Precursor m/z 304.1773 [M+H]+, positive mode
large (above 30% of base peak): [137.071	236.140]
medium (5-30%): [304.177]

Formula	C15H21N5O2
Smiles	CCc1nc(C2CCCN2C(=O)CCCn2cccn2)no1
Instrument	Bruker timsTOF Pro 2
Collision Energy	20 eV
Ccs	170.3
